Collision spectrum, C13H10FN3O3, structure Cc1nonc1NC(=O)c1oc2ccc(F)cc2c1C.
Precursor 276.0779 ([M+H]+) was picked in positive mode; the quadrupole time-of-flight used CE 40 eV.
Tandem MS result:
major (over 30%) at m/z 177.0355 [C10H6FO2+].
moderate (5 to 30%) at m/z 101.0391 [C8H5+], 121.0454 [C8H6F+], 149.0405 [C9H6FO+].
minor (up to 5%) at m/z 103.0546 [C8H7+], 123.0610 [C8H8F+], 133.0453 [C9H6F+], 176.0514 [C10H7FNO+].
CCS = 157.2
